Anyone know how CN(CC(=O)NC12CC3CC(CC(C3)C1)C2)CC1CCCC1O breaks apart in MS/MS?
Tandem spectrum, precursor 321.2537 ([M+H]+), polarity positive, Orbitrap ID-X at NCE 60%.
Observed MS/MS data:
223.1552 2
142.1224 94
135.1166 86
124.1117 7
112.1117 5
107.0851 14
93.0696 16
81.0696 30
79.0540 15
74.0598 11
72.0804 18
67.0540 4
58.0649 100
56.0494 2
44.0494 14
